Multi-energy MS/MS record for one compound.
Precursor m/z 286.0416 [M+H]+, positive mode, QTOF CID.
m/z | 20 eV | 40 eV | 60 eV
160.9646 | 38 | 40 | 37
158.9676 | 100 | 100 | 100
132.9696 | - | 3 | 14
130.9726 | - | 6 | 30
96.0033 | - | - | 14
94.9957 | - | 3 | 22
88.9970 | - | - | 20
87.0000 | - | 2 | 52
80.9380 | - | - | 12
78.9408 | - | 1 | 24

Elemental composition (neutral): C11H12ClN3O2S
Give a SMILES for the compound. C(=O)(c1scc(C)c1Cl)N(C)Cc1nc(C)no1
